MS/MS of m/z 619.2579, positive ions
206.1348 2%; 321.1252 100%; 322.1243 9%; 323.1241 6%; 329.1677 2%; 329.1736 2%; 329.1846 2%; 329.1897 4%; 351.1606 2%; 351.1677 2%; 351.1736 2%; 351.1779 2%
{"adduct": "[2M+Na]+", "neutral_mass": "298.1351", "formula": "C14H22N2O3S", "smiles": "CCC1(CC)C(NC(=O)c2csc(CO)n2)CC1OC", "instrument": "Bruker timsTOF Pro 2", "collision_energy": "20 eV", "ccs": "255.8"}
